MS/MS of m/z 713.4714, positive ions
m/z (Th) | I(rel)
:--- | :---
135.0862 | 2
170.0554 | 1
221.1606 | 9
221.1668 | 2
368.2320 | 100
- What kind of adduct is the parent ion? [2M+Na]+
- Neutral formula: C20H31N3O2
- Predicted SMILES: Cc1ccccc1CNC(=O)N1CCC(CCN2CCOCC2)CC1
- Which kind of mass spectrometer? Bruker timsTOF Pro 2
- CE: 60 eV
- CCS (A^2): 278.7
